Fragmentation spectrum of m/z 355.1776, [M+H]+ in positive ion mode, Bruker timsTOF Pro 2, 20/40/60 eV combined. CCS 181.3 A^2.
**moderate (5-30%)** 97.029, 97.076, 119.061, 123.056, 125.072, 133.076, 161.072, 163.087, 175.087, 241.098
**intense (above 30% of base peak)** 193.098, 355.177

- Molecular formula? C19H22N4O3
- Connectivity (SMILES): O1CCC(C(=O)N2CC(=O)N(C)c3ccccc32)C1c1nccn1CC
